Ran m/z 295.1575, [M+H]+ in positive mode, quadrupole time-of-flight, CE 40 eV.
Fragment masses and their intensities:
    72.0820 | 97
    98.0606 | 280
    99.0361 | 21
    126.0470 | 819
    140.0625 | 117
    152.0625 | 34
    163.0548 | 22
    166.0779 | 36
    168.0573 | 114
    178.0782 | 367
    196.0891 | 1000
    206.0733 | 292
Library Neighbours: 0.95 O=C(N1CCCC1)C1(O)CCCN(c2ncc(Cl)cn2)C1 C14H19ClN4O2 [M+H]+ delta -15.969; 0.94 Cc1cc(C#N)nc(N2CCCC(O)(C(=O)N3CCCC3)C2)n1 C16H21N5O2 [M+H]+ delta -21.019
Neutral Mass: 294.1492
Formula: C14H19FN4O2
Precursor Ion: C14H20FN4O2+
Fragments: 206.0733 C10H9FN3O+; 196.0891 C9H11FN3O+; 178.0782 C9H9FN3+; 168.0573 C7H7FN3O+; 140.0625 C6H7FN3+; 126.0470 C5H5FN3+; 98.0606 C5H8NO+; 72.0820 C4H10N+
Groups: amide; alcohol; piperidine; pyrrolidine; pyrimidine; aryl fluoride
Name: 1-(5-fluoropyrimidin-2-yl)-3-(pyrrolidine-1-carbonyl)piperidin-3-ol
Smiles: O=C(N1CCCC1)C1(O)CCCN(c2ncc(F)cn2)C1
